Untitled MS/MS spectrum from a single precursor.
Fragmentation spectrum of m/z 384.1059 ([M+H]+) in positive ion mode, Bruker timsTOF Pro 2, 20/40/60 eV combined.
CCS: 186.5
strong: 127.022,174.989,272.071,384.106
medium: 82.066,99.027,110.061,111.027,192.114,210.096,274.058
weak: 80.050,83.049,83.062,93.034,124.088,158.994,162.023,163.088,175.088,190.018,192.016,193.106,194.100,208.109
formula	C16H21N3O4S2
smiles	Cc1cc(S(=O)(=O)NCC2CCC(c3nc(C4CC4)no3)O2)sc1C
